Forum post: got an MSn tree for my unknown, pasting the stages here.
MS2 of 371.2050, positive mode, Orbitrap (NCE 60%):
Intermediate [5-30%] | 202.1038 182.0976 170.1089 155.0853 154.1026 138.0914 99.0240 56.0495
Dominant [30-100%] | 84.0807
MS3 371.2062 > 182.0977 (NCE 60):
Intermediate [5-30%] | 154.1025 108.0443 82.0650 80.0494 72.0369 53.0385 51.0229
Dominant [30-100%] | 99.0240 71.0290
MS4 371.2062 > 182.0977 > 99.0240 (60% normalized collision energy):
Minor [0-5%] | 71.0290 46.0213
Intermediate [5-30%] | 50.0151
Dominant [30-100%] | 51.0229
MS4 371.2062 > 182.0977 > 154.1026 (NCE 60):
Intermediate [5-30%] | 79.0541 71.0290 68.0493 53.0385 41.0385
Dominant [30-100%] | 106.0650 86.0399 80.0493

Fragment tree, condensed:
C18H26F3N4O+ -(C8H13F2N3)-> C10H13FNO+ -(C5H9N)-> C5H4FO+
C18H26F3N4O+ -(C8H13F2N3)-> C10H13FNO+ -(CO)-> C9H13FN+
Adduct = [M+H]+
Formula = C18H25F3N4O
Smiles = CC(C)c1ncnc(N(C)C2CCCN(C(=O)C3CC(F)(F)C3)C2)c1F
